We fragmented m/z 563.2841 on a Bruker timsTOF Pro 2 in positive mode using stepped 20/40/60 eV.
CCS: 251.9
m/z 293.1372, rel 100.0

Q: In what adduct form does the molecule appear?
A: [2M+Na]+
Q: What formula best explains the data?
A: C15H18N4O
Q: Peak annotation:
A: 293.1372 C15H18N4NaO+
